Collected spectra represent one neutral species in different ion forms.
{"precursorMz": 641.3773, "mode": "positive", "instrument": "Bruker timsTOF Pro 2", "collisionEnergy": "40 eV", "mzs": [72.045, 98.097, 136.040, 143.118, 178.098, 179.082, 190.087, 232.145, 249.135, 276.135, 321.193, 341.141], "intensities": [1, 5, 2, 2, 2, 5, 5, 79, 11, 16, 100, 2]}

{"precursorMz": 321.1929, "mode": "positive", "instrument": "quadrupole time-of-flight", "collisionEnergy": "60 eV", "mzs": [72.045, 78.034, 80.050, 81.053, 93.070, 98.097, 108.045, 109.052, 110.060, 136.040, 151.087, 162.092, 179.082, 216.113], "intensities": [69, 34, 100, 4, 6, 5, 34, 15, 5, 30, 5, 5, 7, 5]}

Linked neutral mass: 320.1850 from 641.3773 as [2M+H]+, 320.1856 from 321.1929 as [M+H]+
Write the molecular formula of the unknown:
C16H24N4O3
Identify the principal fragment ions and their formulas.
from the [M+H]+ precursor, 136.040 C7H6NO2+; 108.045 C6H6NO+; 80.050 C5H6N+; 78.034 C5H4N+; 72.045 C3H6NO+
Enter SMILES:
CN(C)C(=O)N1CCN(C(=O)c2ccn(C)c(=O)c2)C(C)(C)C1
